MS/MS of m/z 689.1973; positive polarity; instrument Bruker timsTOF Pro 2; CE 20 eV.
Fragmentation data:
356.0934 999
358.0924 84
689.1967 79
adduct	[2M+Na]+
formula	C17H19NO4S
fragments	356.0934 C17H19NNaO4S+
